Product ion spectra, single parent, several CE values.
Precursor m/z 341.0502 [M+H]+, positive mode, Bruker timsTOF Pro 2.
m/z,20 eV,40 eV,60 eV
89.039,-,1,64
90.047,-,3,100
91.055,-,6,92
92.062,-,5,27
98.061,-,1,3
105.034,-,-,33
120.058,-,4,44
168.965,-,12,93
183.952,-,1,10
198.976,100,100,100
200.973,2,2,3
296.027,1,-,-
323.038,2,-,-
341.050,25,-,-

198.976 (C8H8BrO+) is most intense at low collision energy but is overtaken by 90.047 (C7H6+) at high collision energy.
Fragments: 198.976 C8H8BrO+, 168.965 C7H6Br+, 120.058 C8H8O+, 105.034 C7H5O+, 91.055 C7H7+, 90.047 C7H6+, 89.039 C7H5+
Formula: C14H17BrN2O3
Smiles: COc1cc(Br)cc(CNC(=O)C2(C)CCNC2=O)c1
